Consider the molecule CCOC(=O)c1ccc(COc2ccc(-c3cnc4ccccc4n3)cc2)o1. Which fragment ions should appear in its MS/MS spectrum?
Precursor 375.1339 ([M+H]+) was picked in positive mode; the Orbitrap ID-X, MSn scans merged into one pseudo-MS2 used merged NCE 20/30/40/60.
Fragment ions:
minor (≤ 5 %): m/z 168.0682,167.0730,41.0386,50.0151
moderate (5–30 %): m/z 97.0284,222.0788,194.0838,69.0334,375.1335,193.0760,53.0385,81.0334
major (> 30 %): m/z 125.0232,153.0545,79.0177,51.0229
